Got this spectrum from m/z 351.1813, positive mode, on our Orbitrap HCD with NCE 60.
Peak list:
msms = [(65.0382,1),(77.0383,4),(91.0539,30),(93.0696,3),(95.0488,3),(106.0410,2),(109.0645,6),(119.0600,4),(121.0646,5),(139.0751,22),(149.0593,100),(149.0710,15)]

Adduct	[M+H]+
Formula	C20H22N4O2
Name	1-(3-METHOXY-4-METHYLBENZOYL)-3-{3-METHYL-3H-IMIDAZO[4,5-B]PYRIDIN-2-YL}PYRROLIDINE
Smiles	COc1cc(C(=O)N2CCC(c3nc4cccnc4n3C)C2)ccc1C
